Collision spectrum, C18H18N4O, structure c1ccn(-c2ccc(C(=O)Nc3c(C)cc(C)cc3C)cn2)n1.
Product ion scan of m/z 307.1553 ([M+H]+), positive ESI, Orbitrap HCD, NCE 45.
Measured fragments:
Ion m/z | I | ion
172.050 | 1.00 | C9H6N3O+
307.155 | 0.11 | C18H19N4O+
119.085 | 0.09 | C9H11+
144.055 | 0.08 | C8H6N3+
146.071 | 0.07 | C8H8N3+
134.096 | 0.05 | C9H12N+
117.057 | 0.05 | C8H7N+
91.054 | 0.04 | 
145.063 | 0.04 | C8H7N3+
239.117 | 0.03 | C15H15N2O+
221.107 | 0.03 | C15H13N2+
162.066 | 0.03 | 
118.065 | 0.02 | C8H8N+
174.066 | 0.02 | C9H8N3O+
